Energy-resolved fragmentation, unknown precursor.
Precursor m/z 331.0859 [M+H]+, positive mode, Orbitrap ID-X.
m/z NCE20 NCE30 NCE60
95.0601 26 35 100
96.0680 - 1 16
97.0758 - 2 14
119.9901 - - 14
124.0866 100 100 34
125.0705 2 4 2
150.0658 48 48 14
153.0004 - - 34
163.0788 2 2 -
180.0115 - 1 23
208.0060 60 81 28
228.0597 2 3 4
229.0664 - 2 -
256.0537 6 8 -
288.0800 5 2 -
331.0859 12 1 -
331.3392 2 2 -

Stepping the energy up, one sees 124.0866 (C6H10N3+) lose its lead to 95.0601 (C5H7N2+).
Peak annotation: 208.0060 C9H6NO3S+; 180.0115 C8H6NO2S+; 150.0658 C7H8N3O+; 124.0866 C6H10N3+; 119.9901 C6H2NS+; 97.0758 C5H9N2+; 96.0680 C5H8N2+; 95.0601 C5H7N2+. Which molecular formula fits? C15H14N4O3S. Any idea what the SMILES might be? COC(=O)c1cc2[nH]c(C(=O)N3Cc4cnn(C)c4C3)cc2s1.
